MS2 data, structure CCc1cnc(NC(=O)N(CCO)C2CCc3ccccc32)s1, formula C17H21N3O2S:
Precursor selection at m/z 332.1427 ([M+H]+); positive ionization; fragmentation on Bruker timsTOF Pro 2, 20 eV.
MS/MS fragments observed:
big peaks, above 30% of base peak | 117.071 [C9H9+]; 155.028 [C6H7N2OS+]; 216.081
mid-size peaks, 5-30% | 129.049 [C5H9N2S+]
small peaks, below 5% | 115.056 [C9H7+]
CCS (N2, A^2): 179.4
